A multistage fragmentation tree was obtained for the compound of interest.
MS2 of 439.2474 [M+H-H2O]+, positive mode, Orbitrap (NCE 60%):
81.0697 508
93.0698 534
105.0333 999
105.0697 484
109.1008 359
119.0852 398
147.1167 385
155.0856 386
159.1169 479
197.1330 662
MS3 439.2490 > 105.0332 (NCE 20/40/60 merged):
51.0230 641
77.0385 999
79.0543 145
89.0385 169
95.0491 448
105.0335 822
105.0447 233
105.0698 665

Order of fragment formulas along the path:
C27H35O5+ -(C20H30O4)-> C7H5O+
FORMULA	C27H36O6
CLASS	Lipids and lipid-like molecules > Prenol lipids > Diterpenoids
NP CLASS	Terpenoids; Diterpenoids
SMILES	c1ccccc1C(=O)OC1C(O)C(=C)C(CCC(C)=CCO)C2(C)CCCC(C)(C(=O)O)C12
REPORTED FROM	Scoparia dulcis
